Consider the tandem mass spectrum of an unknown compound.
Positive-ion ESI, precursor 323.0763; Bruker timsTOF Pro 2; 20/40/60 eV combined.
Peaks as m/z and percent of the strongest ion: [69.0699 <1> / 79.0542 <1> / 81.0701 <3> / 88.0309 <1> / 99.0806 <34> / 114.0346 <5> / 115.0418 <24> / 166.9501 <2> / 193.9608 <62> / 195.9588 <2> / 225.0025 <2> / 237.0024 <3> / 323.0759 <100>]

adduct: [M+H]+
formula: C15H19BrN2O
smiles: CN(Cc1ccc(C#N)cc1Br)CC1CCOCC1
